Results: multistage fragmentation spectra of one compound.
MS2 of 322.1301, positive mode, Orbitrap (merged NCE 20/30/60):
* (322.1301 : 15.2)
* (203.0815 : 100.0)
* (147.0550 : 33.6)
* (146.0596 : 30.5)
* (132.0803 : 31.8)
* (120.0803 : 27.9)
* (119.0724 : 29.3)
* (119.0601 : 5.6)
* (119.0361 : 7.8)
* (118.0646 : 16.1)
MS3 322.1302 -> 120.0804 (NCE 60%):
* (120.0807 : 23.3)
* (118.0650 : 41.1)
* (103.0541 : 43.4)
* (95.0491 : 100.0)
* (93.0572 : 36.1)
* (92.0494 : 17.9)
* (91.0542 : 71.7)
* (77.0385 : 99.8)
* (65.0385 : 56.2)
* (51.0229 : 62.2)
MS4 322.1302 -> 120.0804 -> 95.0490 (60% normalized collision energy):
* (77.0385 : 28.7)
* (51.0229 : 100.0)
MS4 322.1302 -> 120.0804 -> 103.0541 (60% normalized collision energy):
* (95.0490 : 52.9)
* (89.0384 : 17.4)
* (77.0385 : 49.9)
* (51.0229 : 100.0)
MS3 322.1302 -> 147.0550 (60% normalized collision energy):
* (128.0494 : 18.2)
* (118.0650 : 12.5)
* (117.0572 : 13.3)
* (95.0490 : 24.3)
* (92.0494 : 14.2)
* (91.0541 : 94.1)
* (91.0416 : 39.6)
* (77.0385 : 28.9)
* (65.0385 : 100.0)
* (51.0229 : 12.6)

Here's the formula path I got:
C17H16N5O2+ -(C9H6N4O2)-> C8H10N+ -(H3N)-> C8H7+
{"adduct": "[M+H]+", "formula": "C17H15N5O2", "smiles": "O=C(Cn1nnn(-c2ccccc2)c1=O)N1CCc2ccccc21"}
